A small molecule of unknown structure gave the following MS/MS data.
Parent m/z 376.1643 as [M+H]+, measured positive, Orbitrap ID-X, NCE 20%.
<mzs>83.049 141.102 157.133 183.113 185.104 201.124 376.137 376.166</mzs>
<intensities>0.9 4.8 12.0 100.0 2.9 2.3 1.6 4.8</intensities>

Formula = C17H21F4N3O2
Groups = amide; urea; benzene ring; piperidine; trifluoromethyl; aryl fluoride
Smiles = CC(=O)NCC1CCN(C(=O)NCc2ccc(F)cc2C(F)(F)F)CC1
